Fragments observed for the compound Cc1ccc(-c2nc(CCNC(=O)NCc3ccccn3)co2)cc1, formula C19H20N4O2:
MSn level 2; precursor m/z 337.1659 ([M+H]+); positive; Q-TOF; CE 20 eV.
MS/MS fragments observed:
> [92.050,90]
> [109.076,543]
> [135.056,649]
> [174.092,358]
> [186.092,46]
> [203.118,1000]
> [229.098,580]
> [337.167,59]
CCS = 177.6
